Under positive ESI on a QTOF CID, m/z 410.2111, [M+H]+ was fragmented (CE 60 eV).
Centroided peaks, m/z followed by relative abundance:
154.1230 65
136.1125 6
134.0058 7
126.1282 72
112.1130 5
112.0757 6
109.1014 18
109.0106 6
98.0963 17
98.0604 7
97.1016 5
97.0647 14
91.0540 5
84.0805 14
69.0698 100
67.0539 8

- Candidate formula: C20H31N3O4S
- Structure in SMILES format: c1ccc(CNC(=O)N2CC(C)CCCC2C)c(S(=O)(=O)N2CCOCC2)c1
